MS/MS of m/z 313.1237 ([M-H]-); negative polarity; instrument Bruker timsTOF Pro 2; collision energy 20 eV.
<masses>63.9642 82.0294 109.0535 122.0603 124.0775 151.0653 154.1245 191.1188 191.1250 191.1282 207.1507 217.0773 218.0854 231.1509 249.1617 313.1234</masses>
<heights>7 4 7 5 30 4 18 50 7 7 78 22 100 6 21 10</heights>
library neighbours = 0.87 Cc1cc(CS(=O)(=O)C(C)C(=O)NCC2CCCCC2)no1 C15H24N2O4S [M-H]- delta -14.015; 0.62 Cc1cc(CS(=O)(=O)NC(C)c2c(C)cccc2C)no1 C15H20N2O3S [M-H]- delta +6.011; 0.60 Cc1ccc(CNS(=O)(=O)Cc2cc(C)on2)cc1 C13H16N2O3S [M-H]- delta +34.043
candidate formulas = C14H22N2O4S (+3.0 ppm), C10H21F2N4O3P (-3.0 ppm), C11H26N2O4S2 (-7.7 ppm), C13H25F2O2PS (+9.2 ppm); 48 CHNOPSFCl formulas within 10 ppm
formula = C14H22N2O4S
fragments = 218.0854 C9H16NO3S-; 217.0773 C9H15NO3S-; 124.0775 C7H10NO-
name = N-cyclohexyl-2-[(5-methyl-1,2-oxazol-3-yl)methanesulfonyl]propanamide
smiles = Cc1cc(CS(=O)(=O)C(C)C(=O)NC2CCCCC2)no1
